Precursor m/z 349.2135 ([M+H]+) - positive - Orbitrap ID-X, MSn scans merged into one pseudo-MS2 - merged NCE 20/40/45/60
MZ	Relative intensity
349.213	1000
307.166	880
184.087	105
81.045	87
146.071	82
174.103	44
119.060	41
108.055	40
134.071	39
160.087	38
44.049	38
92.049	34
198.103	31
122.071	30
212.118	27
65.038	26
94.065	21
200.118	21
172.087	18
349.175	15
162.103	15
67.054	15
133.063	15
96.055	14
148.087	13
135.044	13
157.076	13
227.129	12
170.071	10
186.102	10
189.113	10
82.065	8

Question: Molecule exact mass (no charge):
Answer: 348.2062
Question: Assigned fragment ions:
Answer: 307.166 C17H19N6+; 184.087 C11H10N3+; 174.103 C10H12N3+; 146.071 C8H8N3+; 134.071 C7H8N3+; 119.060 C7H7N2+; 108.055 C5H6N3+; 81.045 C4H5N2+
Question: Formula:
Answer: C20H24N6
Question: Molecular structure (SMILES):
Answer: CC(C)n1c(N2CC3CN(c4ccncn4)CC3C2)nc2ccccc21
